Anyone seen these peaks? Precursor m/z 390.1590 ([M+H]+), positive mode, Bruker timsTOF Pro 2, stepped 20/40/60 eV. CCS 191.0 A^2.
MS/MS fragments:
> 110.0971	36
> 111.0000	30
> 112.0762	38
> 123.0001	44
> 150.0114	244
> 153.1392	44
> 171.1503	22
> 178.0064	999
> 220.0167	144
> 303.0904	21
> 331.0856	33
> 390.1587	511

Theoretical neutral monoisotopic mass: 389.1506. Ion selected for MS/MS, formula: C20H25ClN3O3+. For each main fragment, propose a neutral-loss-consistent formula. 220.0167 C11H7ClNO2+; 178.0064 C9H5ClNO+; 153.1392 C9H17N2+; 150.0114 C8H5ClN+; 112.0762 C6H10NO+. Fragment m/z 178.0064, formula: C9H5ClNO+. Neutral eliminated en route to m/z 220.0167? C9H18N2O. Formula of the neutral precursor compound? C20H24ClN3O3. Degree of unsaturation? 10. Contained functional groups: amide, benzene ring, piperidine, aryl chloride. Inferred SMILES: CCCNC(=O)C1CCN(C(=O)c2c(-c3ccccc3Cl)noc2C)CC1.
